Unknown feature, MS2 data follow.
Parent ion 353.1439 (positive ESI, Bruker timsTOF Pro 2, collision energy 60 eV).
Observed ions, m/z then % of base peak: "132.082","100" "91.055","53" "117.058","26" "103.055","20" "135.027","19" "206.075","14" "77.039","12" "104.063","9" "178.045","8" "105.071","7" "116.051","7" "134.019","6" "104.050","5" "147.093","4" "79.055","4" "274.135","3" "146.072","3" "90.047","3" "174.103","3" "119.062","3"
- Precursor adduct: [M+H]+
- Suggest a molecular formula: C19H20N4OS
- Inferred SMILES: C(c1ccccc1)C(Sc1nnc(-c2ccc(CC)cc2)[nH]1)C(N)=O
- What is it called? 2-{[5-(4-ethylphenyl)-4H-1,2,4-triazol-3-yl]sulfanyl}-3-phenylpropanamide
